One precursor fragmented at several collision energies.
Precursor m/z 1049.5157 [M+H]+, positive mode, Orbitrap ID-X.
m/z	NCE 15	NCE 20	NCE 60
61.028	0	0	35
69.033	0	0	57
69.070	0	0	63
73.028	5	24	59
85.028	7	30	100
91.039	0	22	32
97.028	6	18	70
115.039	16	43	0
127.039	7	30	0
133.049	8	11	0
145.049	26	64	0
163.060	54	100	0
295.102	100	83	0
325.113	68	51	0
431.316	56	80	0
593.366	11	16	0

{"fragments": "593.366 C33H53O9+; 431.316 C27H43O4+; 325.113 C12H21O10+; 163.060 C6H11O5+; 145.049 C6H9O4+; 133.049 C5H9O4+; 127.039 C6H7O3+; 115.039 C5H7O3+", "formula": "C50H80O23", "np_class": "Terpenoids; Steroids; Spirostane steroids", "name": "Terrestrosin D", "smiles": "CC1CCC2(OC1)OC1CC3C4CCC5CC(OC6OC(CO)C(OC7OC(CO)C(O)C(OC8OCC(O)C(O)C8O)C7OC7OC(CO)C(O)C(O)C7O)C(O)C6O)CCC5(C)C4CC(=O)C3(C)C1C2C"}
